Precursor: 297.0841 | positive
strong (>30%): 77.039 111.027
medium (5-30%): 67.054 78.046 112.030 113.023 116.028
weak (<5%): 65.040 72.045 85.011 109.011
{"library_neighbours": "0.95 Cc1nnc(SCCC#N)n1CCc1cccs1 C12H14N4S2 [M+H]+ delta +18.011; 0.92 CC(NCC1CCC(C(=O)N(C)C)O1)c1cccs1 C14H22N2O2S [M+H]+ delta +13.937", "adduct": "[M+H]+", "candidate_formulas": "C12H16N4OS2 (+0.9 ppm), C9H17N2O7P (-1.7 ppm), C10H21N2O2PS2 (-4.7 ppm), C11H20O5S2 (+5.4 ppm); 53 CHNOPSFCl formulas within 10 ppm", "formula": "C12H16N4OS2", "smiles": "c1(C)nnc(SCCC(N)=O)n1CCc1cccs1", "name": "3-({5-methyl-4-[2-(thiophen-2-yl)ethyl]-4H-1,2,4-triazol-3-yl}sulfanyl)propanamide", "instrument": "Bruker timsTOF Pro 2", "collision_energy": "60 eV", "ccs": "158.9"}
